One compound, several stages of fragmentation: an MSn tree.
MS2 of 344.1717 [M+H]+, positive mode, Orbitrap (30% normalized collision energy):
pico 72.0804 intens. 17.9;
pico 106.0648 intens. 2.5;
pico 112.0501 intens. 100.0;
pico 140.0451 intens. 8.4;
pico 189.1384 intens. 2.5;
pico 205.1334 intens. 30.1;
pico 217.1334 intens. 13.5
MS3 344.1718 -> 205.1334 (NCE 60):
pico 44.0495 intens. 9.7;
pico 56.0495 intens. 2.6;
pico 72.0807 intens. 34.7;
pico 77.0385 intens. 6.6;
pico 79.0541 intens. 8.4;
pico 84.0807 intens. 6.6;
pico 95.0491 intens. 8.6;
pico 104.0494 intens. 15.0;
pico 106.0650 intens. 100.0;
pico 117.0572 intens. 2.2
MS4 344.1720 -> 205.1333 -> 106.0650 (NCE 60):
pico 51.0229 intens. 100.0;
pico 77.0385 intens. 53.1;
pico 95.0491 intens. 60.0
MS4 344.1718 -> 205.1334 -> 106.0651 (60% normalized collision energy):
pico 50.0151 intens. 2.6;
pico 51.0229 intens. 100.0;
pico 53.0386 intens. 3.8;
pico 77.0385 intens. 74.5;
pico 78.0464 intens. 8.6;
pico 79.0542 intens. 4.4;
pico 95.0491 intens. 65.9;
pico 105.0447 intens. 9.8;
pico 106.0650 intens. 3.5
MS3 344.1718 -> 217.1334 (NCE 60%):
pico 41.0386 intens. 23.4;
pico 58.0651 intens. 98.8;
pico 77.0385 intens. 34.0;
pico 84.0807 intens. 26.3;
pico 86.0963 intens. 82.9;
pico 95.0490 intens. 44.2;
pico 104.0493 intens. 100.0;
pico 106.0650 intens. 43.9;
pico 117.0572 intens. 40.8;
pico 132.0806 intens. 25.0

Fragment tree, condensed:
C17H22N5O3+ -(C5H5N3O2)-> C12H17N2O+ -(C5H9NO)-> C7H8N+
C17H22N5O3+ -(C5H5N3O2)-> C12H17N2O+ -(C5H9NO)-> C7H8N+
C17H22N5O3+ -(C4H5N3O2)-> C13H17N2O+
Deduce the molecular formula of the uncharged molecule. C17H21N5O3
Structure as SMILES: CCN(C(=O)Cn1ncn(C)c1=O)C1CCN(c2ccccc2)C1=O
